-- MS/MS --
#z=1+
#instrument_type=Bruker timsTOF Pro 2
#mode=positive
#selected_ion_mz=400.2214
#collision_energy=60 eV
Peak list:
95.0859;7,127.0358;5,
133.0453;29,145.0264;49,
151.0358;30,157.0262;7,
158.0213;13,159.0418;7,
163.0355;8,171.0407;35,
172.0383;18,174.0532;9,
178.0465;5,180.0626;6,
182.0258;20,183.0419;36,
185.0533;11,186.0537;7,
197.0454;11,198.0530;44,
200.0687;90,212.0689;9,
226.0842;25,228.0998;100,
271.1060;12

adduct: [M+H]+
formula: C20H28F3N3O2
smiles: O=C(NCC1CCOC1(C)C)NC1CCN(CC)C1c1cc(F)c(F)c(F)c1
